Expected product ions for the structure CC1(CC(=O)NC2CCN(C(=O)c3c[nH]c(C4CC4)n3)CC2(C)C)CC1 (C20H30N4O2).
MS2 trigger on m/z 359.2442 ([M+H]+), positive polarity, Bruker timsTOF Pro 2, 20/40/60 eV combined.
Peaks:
strong (>30%): 359.245 135.056
medium (5-30%): 246.161 225.197 112.113 107.061
weak (<5%): 289.167 263.187 155.119 107.025 83.087 80.051
Collision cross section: 190.0
